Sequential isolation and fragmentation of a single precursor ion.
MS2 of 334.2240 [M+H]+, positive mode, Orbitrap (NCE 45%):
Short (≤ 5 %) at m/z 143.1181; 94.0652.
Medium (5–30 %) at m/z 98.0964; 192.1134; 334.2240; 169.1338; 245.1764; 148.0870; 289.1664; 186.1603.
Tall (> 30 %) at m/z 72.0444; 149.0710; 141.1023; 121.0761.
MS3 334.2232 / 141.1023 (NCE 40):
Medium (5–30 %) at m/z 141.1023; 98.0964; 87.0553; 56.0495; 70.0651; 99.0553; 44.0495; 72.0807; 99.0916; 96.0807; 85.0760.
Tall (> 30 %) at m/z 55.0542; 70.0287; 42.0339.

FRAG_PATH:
C17H28N5O2+, minus C10H15N3O gives C7H13N2O+
{"formula": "C17H27N5O2", "smiles": "CN(C)C(=O)N1CCN(C(=O)C2CCn3cncc3C2)C(C)(C)C1"}
